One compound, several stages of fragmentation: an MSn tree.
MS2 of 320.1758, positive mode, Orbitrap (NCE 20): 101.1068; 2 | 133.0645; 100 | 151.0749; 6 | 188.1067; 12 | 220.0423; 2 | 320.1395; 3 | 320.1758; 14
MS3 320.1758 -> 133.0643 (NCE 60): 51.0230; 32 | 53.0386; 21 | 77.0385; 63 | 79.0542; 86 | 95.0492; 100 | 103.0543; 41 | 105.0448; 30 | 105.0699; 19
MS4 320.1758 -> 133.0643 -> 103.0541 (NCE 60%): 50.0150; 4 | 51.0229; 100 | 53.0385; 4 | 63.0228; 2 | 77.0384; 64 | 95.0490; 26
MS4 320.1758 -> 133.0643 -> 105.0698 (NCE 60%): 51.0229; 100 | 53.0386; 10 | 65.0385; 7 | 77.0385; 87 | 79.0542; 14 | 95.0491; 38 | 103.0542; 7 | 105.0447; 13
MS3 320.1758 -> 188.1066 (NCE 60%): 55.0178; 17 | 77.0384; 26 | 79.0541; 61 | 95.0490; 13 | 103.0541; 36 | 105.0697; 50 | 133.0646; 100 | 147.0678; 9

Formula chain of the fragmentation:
C20H22N3O+ -(C11H13N3)-> C9H9O+ -(CH2O)-> C8H7+
C20H22N3O+ -(C11H13N3)-> C9H9O+ -(CO)-> C8H9+
C20H22N3O+ -(C8H8N2)-> C12H14NO+
Adduct	[M+H]+
Formula	C20H21N3O
Smiles	Cc1nc2ccccc2n1C1CN(Cc2ccc3c(c2)CCO3)C1
